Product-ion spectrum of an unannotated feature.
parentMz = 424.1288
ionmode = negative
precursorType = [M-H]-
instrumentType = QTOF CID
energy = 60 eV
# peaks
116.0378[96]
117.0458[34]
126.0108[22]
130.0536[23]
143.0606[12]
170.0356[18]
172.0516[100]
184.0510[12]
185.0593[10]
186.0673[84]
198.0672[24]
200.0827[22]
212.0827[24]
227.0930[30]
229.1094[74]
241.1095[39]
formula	C20H20ClN7O2
smiles	O=C(CN1CCN(C(=O)c2cccc(-n3cnnn3)c2)CC1)Nc1ccccc1Cl
